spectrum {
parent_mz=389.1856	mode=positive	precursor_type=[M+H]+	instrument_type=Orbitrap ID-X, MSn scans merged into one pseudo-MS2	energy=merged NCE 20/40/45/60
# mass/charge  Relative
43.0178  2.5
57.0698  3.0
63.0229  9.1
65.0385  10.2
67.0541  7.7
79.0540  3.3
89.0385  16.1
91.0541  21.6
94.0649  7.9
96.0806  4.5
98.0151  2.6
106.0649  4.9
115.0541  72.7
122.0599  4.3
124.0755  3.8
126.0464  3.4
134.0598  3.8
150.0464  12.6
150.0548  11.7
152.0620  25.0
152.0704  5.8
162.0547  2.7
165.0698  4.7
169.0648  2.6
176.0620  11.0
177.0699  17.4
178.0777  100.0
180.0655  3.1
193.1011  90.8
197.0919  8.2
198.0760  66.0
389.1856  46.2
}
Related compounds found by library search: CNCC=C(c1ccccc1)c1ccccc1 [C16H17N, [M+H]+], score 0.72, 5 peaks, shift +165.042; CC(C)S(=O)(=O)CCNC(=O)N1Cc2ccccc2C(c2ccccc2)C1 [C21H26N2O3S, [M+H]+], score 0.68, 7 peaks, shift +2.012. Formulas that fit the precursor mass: C11H27Cl2FN10 (+0.5 ppm), C24H24N2O3 (-1.0 ppm), C13H27ClF2N6O3 (-4.6 ppm); 47 CHNOPSFCl formulas within 5 ppm. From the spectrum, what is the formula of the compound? C24H24N2O3. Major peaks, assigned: 193.1011 C15H13+, 178.0777 C14H10+, 177.0699 C14H9+, 176.0620 C14H8+, 150.0548 C8H8NO2+, 115.0541 C9H7+, 91.0541 C7H7+, 89.0385 C7H5+. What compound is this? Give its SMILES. O=C(c1coc(C2CCOCC2)n1)N1Cc2ccccc2C(c2ccccc2)C1.
